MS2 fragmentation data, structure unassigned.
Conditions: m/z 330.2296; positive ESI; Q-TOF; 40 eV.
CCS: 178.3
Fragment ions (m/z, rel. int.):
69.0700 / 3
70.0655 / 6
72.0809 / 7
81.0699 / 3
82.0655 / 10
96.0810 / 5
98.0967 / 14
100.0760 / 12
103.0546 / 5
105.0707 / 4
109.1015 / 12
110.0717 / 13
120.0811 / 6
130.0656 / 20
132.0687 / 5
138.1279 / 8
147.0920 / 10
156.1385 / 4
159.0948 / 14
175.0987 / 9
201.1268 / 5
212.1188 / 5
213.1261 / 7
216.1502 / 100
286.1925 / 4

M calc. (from [M+H]+): 330.2296 - 1.0073 = 329.2223 Da
Candidates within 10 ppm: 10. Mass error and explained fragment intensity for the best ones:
C15H28FN5O2 -1.2 ppm, 40%
C18H27N5O +2.3 ppm, 95%
C15H31N5OS -7.9 ppm, 41%
Best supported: C18H27N5O, mass error +2.3 ppm, RDBE 8.
Interpretation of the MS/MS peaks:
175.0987 C9H11N4+, loss of C9H17NO
138.1279 C9H16N+, loss of C9H12N4O
109.1015 C8H13+, loss of C10H15N5O
100.0760 C5H10NO+, loss of C13H18N4
98.0967 C6H12N+, loss of C12H16N4O
82.0655 C5H8N+, loss of C13H20N4O
72.0809 C4H10N+, loss of C14H18N4O
Solution: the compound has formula C18H27N5O and SMILES Cc1cccc(C)c1-n1nnnc1CNC1CC(C)(C)OC1(C)C.
